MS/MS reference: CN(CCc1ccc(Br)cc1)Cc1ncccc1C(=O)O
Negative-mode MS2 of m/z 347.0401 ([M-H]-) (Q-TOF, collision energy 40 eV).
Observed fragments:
idx | m/e | Intensity (%)
1 | 78.035 | 19
2 | 78.919 | 100
3 | 92.051 | 5
4 | 119.062 | 15
5 | 121.076 | 2
Ion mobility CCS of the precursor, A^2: 174.4
